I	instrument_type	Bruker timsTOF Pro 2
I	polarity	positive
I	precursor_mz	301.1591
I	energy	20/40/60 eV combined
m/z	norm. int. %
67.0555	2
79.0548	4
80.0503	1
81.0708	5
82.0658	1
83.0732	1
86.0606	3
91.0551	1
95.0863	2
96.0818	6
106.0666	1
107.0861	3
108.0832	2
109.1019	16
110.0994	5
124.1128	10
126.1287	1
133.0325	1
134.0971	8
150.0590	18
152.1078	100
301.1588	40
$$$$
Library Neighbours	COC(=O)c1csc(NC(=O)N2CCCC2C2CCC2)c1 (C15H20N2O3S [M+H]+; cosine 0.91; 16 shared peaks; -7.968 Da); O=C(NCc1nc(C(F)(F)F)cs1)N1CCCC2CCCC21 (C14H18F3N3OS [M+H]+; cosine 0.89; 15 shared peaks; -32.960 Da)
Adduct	[M+H]+
Formula	C14H24N2O3S
Smiles	O=C(NCC1CCCS1(=O)=O)N1CCCC1C1CCC1
